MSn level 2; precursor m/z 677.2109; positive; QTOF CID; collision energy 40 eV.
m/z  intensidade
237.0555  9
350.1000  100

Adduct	[2M+Na]+
Neutral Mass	327.1107
Formula	C18H17NO5
Rdbe	11
Smiles	c1(C(=O)N2CCOCC2C(=O)O)ccc(Oc2ccccc2)cc1
